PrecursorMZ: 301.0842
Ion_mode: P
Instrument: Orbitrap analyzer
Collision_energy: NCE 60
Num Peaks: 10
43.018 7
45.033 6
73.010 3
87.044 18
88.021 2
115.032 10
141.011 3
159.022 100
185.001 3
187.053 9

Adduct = [M+H]+
Formula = C12H16N2O5S
Groups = carboxylic acid, ester, amide, thiazole
Name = 5-{[5-(ethoxycarbonyl)-4-methyl-1,3-thiazol-2-yl]amino}-5-oxopentanoic acid
Smiles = CCOC(=O)c1sc(NC(=O)CCCC(=O)O)nc1C
